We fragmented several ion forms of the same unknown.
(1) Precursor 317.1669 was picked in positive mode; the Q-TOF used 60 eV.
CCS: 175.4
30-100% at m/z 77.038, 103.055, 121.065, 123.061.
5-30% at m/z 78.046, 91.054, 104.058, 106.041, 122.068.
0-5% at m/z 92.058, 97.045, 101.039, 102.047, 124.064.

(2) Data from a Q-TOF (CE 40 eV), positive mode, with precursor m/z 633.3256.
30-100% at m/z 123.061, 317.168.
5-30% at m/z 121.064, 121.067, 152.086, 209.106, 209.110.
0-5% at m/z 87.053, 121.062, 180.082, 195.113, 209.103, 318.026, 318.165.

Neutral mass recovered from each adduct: 316.1596 from 317.1669 as [M+H]+, 316.1592 from 633.3256 as [2M+H]+.
1. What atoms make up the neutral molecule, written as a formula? C18H21FN2O2
2. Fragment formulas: from the [2M+H]+ precursor, 180.082 C10H11FNO+; 152.086 C9H11FN+; 123.061 C8H8F+; 121.064 C8H9O+
3. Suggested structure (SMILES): COc1ccc(CNC(=O)N(C)C(C)c2ccc(F)cc2)cc1
